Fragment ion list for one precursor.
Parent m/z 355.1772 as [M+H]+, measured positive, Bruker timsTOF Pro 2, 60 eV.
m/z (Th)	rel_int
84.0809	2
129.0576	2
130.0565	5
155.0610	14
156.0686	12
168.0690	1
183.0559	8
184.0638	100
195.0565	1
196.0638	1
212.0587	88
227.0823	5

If [M+H]+ is correct, the neutral compound is 355.1772 - 1.0073 = 354.1699 Da.
Even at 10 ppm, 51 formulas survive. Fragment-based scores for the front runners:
C19H22N4O3 +2.1 ppm, 98%
C13H23N8O2P +5.0 ppm, 94%
C19H22F4N2 -5.6 ppm, 98%
Spectrum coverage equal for C19H22N4O3 and C19H22F4N2. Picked C19H22N4O3, +2.1 ppm, RDBE 11.
Peak-by-peak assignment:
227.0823 C13H11N2O2+, loss of C6H12N2O
212.0587 C12H8N2O2+, loss of C7H15N2O
184.0638 C11H8N2O+, loss of C8H15N2O2
183.0559 C11H7N2O+, loss of C8H16N2O2
156.0686 C10H8N2+, loss of C9H15N2O3
155.0610 C10H7N2+, loss of C9H16N2O3
Substructure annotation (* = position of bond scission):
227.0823 *C(=O)c1cccnc1Nc1ccccc1OC
212.0587 *Oc1ccccc1Nc1ncccc1C(*)=O
184.0638 *Oc1ccccc1Nc1ncccc1*
183.0559 *Oc1ccccc1Nc1ncccc1*
Name: 2-[(2-methoxyphenyl)amino]-N-(2-oxoazepan-3-yl)pyridine-3-carboxamide; Formula: C19H22N4O3; SMILES: c1ccc(C(=O)NC2CCCCNC2=O)c(Nc2ccccc2OC)n1
